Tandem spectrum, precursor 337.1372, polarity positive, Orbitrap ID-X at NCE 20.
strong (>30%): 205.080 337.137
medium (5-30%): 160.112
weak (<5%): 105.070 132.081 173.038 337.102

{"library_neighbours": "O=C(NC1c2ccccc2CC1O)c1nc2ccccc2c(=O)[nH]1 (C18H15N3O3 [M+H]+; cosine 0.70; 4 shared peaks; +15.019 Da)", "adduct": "[M+H]+", "formula": "C20H20N2OS", "fragments": "205.080 C11H13N2S+, 160.112 C11H14N+", "groups": "amide; benzene ring; thiazole", "smiles": "CCN(C(=O)CCc1ccccc1)c1nc(-c2ccccc2)cs1"}
